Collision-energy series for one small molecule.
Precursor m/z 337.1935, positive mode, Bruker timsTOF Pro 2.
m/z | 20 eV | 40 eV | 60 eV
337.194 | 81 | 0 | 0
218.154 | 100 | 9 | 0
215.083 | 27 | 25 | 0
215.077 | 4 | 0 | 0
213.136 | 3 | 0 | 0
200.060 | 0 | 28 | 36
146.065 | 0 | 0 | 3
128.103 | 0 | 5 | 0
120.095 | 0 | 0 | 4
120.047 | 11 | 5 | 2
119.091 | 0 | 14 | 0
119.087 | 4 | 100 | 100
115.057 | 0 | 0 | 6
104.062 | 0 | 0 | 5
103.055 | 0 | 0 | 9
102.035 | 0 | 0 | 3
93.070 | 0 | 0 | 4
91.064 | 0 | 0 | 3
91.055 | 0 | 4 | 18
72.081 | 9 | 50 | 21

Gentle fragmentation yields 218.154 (C14H20NO+) as the main ion, while stronger fragmentation makes 119.087 (C9H11+) the main ion.
{"adduct": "[M+H]+", "formula": "C18H28N2O2S", "name": "2-(2,5-dimethylphenyl)-N-[2-methyl-2-(1-oxo-1lambda4-thiomorpholin-4-yl)propyl]acetamide", "smiles": "Cc1ccc(C)c(CC(=O)NCC(C)(C)N2CCS(=O)CC2)c1"}
